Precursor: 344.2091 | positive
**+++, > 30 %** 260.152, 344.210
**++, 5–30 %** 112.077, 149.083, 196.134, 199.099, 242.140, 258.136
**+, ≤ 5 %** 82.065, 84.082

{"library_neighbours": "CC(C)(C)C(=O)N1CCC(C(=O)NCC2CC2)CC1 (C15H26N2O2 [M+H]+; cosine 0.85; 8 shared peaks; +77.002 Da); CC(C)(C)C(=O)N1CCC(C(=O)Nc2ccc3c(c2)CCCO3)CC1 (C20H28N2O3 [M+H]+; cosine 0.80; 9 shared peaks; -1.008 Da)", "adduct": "[M+H]+", "neutral_mass": "343.2008", "formula": "C18H25N5O2", "fragments": "260.152 C13H18N5O+; 258.136 C13H16N5O+; 242.140 C13H16N5+; 199.099 C11H11N4+; 196.134 C11H18NO2+; 149.083 C7H9N4+; 112.077 C6H10NO+; 84.082 C5H10N+", "groups": "amide, pyridine, piperidine, pyrazole", "smiles": "Cc1n[nH]c2ncc(NC(=O)C3CCN(C(=O)C(C)(C)C)CC3)cc12", "name": "1-(2,2-dimethylpropanoyl)-N-{3-methyl-1H-pyrazolo[3,4-b]pyridin-5-yl}piperidine-4-carboxamide", "instrument": "Bruker timsTOF Pro 2", "collision_energy": "20/40/60 eV combined", "ccs": "188.9"}
